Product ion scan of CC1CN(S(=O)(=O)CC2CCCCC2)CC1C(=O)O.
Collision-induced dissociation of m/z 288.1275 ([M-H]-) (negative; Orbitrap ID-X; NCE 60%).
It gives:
LARGE (above 30% of base peak): [63.9621, 64.9699, 91.9808]
MEDIUM (5-30%): [78.9730, 79.9808, 128.0714, 148.0435, 161.0639, 176.0748, 244.1375]
SMALL (below 5%): [61.9702]
